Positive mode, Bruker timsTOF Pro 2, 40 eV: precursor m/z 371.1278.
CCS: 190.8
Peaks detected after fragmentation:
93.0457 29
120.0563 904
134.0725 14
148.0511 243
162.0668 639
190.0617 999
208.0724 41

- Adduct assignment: [M+H]+
- Candidate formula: C19H19ClN4O2
- Proposed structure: Cc1oc(-c2cnn(C)c2)nc1C(=O)N1CC(C)(C)c2c(Cl)cccc21
- Title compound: 4-chloro-3,3-dimethyl-1-[5-methyl-2-(1-methyl-1H-pyrazol-4-yl)-1,3-oxazole-4-carbonyl]-2,3-dihydro-1H-indole
